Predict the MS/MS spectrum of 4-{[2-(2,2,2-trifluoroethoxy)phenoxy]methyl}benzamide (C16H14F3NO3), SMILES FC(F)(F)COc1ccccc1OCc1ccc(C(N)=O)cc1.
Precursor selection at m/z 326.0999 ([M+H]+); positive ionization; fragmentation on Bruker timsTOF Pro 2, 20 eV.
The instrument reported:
134.061 : 100, 135.068 : 50 (C8H9NO+), 326.100 : 27 (C16H15F3NO3+),
106.066 : 7, 118.042 : 3
Ion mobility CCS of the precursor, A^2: 174.2
